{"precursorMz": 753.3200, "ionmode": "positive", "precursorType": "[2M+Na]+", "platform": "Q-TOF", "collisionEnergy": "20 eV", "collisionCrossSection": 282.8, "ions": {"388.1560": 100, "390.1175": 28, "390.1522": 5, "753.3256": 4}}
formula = C19H27NO4S
fragments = 388.1560 C19H27NNaO4S+
